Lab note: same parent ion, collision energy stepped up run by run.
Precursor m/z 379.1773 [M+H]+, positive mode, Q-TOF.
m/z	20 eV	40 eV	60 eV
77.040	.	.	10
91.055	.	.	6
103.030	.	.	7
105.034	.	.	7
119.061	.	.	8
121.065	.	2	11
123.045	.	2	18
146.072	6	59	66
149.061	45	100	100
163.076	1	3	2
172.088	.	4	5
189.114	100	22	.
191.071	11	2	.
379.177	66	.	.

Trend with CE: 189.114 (C10H13N4+) dominant early, 149.061 (C9H9O2+) dominant late.
Question: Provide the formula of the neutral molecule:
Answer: C21H22N4O3
Question: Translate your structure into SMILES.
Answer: n1ccc(C#N)cc1N1CCN(C(=O)CCc2ccc3c(c2)OCCO3)CC1
Question: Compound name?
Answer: 2-{4-[3-(2,3-dihydro-1,4-benzodioxin-6-yl)propanoyl]piperazin-1-yl}pyridine-4-carbonitrile
